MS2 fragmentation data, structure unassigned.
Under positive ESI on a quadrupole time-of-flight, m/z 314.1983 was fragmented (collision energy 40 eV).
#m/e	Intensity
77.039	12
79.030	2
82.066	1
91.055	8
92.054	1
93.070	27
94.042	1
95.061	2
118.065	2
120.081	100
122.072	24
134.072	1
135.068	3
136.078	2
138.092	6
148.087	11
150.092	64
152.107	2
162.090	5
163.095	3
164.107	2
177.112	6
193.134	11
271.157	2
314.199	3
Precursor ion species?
[M+H]+
Write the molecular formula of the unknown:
C17H23N5O
Structure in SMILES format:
COc1c(C)cnc(CN2CCN(c3cnccn3)CC2)c1C
